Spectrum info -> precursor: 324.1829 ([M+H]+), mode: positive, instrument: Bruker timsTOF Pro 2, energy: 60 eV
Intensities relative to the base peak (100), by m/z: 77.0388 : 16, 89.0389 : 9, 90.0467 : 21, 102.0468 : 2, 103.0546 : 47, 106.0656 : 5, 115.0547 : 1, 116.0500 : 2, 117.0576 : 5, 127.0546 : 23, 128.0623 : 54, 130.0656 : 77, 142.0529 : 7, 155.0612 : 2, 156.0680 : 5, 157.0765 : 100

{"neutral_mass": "323.1746", "precursor_ion": "C18H22N5O+", "fragments": "157.0765 C10H9N2+, 130.0656 C9H8N+, 128.0623 C10H8+, 127.0546 C10H7+, 103.0546 C8H7+, 90.0467 C7H6+, 89.0389 C7H5+, 77.0388 C6H5+", "diagnostic_ions": "77.0388 = phenyl", "formula": "C18H21N5O", "rdbe": "11", "groups": "tertiary amine, benzene ring, morpholine, pyrazole", "smiles": "c1cnn(CC2CN(Cc3ccc(-n4cccn4)cc3)CCO2)c1"}
